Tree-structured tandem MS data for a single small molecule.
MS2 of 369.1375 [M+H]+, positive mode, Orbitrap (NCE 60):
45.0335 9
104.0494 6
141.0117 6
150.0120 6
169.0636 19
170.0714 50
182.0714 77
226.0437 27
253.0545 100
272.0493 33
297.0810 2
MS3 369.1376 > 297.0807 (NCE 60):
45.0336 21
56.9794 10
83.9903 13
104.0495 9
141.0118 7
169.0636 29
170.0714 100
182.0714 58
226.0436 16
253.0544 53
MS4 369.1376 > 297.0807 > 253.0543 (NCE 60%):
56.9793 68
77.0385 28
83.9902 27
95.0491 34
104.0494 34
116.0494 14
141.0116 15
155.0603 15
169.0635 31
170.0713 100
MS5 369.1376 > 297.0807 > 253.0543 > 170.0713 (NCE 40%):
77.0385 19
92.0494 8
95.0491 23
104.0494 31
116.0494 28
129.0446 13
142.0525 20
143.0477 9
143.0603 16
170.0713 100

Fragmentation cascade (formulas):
C19H21N4O2S+ -(C4H8O)-> C15H13N4OS+ -(C2H4O)-> C13H9N4S+
Formula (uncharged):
C19H20N4O2S
Please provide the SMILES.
CC1(C)COCCN1C(=O)c1csc(-c2cnn(-c3ccccc3)c2)n1
